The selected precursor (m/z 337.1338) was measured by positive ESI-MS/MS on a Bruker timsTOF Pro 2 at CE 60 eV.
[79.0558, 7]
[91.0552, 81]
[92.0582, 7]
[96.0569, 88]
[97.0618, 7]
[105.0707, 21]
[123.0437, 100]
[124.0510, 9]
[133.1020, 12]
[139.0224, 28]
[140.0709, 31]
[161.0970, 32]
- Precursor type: [M+H]+
- Chemical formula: C15H20N4O3S
- Which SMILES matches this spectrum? [nH]1nc(C(N)=O)c(NS(=O)(=O)c2ccc(CC(C)C)cc2)c1C
